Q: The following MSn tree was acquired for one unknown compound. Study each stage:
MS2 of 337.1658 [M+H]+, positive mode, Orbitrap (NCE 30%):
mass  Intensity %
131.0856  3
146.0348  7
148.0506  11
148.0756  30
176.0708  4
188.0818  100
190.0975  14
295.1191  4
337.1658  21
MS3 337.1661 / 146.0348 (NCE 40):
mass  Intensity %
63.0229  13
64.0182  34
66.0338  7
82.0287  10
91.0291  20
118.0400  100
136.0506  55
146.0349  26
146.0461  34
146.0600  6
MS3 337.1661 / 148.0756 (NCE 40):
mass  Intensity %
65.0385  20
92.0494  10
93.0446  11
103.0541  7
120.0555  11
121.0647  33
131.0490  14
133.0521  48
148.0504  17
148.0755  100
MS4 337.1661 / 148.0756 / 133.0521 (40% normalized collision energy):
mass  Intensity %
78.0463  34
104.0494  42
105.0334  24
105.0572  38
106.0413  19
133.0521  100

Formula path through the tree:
C19H21N4O2+, minus C12H17NO gives C7H4N3O+
C19H21N4O2+, minus C10H11N3O gives C9H10NO+, minus CH3 gives C8H7NO+
Q: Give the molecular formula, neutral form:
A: C19H20N4O2
Q: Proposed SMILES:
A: CC(C)n1ncc2cc(C(=O)N3CCc4ccc(O)cc4C3)cnc21
